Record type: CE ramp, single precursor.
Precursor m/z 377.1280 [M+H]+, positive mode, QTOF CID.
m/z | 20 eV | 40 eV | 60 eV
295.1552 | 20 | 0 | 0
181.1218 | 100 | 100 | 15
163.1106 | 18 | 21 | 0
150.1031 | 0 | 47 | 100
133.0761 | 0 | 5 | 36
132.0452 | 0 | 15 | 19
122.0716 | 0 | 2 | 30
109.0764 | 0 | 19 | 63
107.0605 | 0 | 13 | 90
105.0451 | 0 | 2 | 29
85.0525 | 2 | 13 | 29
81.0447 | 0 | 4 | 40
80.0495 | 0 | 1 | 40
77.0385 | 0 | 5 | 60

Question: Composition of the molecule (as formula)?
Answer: C17H20N4O4S
Question: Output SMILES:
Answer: CCn1cc(C2OCCC2NS(=O)(=O)Cc2noc3ccccc23)cn1
